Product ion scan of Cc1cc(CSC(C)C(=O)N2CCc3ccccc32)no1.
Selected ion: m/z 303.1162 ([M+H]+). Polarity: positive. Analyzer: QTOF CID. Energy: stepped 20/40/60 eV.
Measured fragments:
strong (>30%): 156.0484
medium (5-30%): 184.0434 80.0495 114.0374 120.0809 96.0446 158.0449
weak (<5%): 110.0603
CCS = 168.8
